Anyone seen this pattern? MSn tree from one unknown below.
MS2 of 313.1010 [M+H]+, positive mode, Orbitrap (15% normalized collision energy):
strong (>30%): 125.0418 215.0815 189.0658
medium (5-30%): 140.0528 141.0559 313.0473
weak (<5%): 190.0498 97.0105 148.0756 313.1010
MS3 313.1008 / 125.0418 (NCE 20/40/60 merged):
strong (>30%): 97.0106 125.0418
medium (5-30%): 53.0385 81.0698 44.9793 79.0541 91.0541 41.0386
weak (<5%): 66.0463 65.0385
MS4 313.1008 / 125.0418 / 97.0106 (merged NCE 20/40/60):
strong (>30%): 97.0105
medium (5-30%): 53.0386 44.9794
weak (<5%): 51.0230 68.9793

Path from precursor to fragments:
C17H17N2O2S+, minus C10H8N2O2 gives C7H9S+, minus C2H4 gives C5H5S+
- Suggest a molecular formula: C17H16N2O2S
- Enter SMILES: CC(Cc1cccs1)NC(=O)c1cc(-c2ccccc2)on1
